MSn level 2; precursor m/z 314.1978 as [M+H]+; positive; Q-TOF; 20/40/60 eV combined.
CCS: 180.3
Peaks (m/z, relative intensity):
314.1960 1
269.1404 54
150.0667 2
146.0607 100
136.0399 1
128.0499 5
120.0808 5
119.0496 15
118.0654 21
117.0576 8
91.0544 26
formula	C17H23N5O
name	N-[2-(dimethylamino)-2-(1-methyl-1H-pyrazol-4-yl)ethyl]-2,3-dihydro-1H-isoindole-2-carboxamide
smiles	n1cc(C(CNC(=O)N2Cc3ccccc3C2)N(C)C)cn1C
